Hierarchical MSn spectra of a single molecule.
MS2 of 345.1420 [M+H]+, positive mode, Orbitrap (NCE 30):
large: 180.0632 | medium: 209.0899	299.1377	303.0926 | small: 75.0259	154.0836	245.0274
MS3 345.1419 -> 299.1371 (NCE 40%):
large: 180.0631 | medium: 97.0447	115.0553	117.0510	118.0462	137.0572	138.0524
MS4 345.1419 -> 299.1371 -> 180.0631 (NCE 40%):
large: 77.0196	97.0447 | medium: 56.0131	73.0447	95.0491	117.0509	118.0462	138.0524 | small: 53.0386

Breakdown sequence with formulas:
C16H20F3N2O3+ -(CH2O2)-> C15H18F3N2O+ -(C8H9N)-> C7H9F3NO+
formula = C16H19F3N2O3
smiles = O=C(O)C(CNC(=O)N1CCC(C(F)(F)F)CC1)c1ccccc1
